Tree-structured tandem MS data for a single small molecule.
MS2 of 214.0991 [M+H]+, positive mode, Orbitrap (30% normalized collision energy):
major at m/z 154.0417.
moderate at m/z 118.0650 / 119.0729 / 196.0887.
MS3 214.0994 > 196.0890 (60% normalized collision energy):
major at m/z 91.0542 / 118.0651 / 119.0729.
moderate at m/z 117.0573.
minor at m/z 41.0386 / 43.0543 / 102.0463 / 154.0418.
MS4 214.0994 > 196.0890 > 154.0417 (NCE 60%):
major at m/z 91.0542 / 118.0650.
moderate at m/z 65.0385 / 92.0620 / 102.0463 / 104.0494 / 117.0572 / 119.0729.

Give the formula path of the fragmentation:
C11H17ClNO+ -(H2O)-> C11H15ClN+ -(C3H6)-> C8H9ClN+
1. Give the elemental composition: C11H16ClNO
2. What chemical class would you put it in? Benzenoids > Benzene and substituted derivatives > Halobenzenes
3. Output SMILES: CC(C)NCC(O)c1ccccc1Cl
4. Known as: Clorprenaline
